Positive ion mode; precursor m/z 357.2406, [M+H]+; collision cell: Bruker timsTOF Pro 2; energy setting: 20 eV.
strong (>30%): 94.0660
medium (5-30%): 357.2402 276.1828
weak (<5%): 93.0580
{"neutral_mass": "356.2325", "candidate_formulas": "C21H31F3O (+1.7 ppm), C19H28N6O (+2.4 ppm), C12H33N6O4P (+9.1 ppm); 26 CHNOPSFCl formulas within 10 ppm", "formula": "C19H28N6O", "fragments": "276.1828 C14H22N5O+; 94.0660 C6H8N+", "groups": "secondary amine, piperidine, morpholine, pyrimidine", "smiles": "C1COCCN1c1cc(N2CCCC(NCc3cccn3C)C2)ncn1"}
